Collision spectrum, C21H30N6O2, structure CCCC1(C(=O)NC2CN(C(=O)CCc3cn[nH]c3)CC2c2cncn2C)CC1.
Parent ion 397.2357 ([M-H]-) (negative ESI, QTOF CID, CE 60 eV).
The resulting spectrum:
#mass/charge I(rel) label
107.0510 27 C7H7O-
121.0419 140 C6H5N2O-
126.0927 269 C7H12NO-
134.0709 34 C7H8N3-
148.0882 79 C8H10N3-
149.0929 69
167.1197 999 C9H15N2O-
190.1003 33 C10H12N3O-
209.1282 26 C11H17N2O2-
CCS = 193.4
